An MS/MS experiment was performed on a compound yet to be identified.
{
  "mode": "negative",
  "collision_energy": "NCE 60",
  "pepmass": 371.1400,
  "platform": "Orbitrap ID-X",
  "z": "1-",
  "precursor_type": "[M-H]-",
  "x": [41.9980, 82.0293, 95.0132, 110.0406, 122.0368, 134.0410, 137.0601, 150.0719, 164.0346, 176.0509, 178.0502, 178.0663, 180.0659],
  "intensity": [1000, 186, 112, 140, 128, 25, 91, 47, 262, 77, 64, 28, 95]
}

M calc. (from [M-H]-): 371.1400 + 1.0073 = 372.1473 Da
48 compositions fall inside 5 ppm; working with C20H21FN2O4 (-3.4 ppm; RDBE 11).
Reading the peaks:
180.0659 C9H10NO3-, loss of C11H10FNO
164.0346 C8H6NO3-, loss of C12H14FNO
122.0368 C7H6O2-, loss of C13H14FN2O2
110.0406 C6H5FN-, loss of C14H15NO4
95.0132 C5H3O2-, loss of C15H17FN2O2
82.0293 C4H4NO-, loss of C16H16FNO3
41.9980 CNO-, loss of C19H20FNO3; cyanate
Likely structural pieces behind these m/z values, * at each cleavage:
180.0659 *NC(=O)c1cc(OC)cc(OC)c1
110.0406 *N(*)c1ccc(F)cc1
82.0293 *C1CC(=O)N(*)C1
This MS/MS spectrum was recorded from COc1cc(OC)cc(C(=O)NCC2CC(=O)N(c3ccc(F)cc3)C2)c1, which has the formula C20H21FN2O4.
